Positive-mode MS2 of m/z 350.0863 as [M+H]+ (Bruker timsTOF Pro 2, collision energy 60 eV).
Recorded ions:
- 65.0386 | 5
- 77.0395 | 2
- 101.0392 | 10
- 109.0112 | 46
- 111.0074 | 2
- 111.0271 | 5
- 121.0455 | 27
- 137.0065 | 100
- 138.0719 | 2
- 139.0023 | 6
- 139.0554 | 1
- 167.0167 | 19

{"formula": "C17H16FNO4S", "smiles": "CC(NC(=O)c1cc2c(s1)CCOC2)(C(=O)O)c1ccc(F)cc1"}
